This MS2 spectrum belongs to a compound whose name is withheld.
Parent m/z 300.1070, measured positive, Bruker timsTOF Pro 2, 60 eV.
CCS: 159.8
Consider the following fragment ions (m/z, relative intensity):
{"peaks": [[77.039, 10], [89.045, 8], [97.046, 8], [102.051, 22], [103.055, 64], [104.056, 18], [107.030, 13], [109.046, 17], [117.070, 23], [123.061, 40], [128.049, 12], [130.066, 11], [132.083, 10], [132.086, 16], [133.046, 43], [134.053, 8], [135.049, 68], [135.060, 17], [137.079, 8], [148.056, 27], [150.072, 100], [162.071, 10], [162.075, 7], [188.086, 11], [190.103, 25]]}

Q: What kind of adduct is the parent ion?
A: [M+H]+
Q: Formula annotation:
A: C14H18FNO3S
Q: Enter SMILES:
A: c1ccc2c(c1F)CCN(S(=O)(=O)C1CCOC1C)C2
Q: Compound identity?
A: 5-fluoro-2-[(2-methyloxolan-3-yl)sulfonyl]-1,2,3,4-tetrahydroisoquinoline
